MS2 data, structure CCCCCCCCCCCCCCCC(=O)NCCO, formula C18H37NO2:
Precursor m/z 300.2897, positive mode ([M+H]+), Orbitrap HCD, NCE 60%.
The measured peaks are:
[44.0494]=1.00 = C2H6N+,
[62.0599]=0.98 = C2H8NO+,
[57.0698]=0.56 = C4H9+,
[71.0853]=0.15 = C5H11+,
[43.0542]=0.13 = C3H7+,
[41.0385]=0.12 = C3H5+,
[67.0540]=0.12 = C5H7+,
[95.0853]=0.09 = C7H11+,
[81.0697]=0.09 = C6H9+,
[55.0541]=0.09 = C4H7+,
[45.0334]=0.06 = C2H5O+
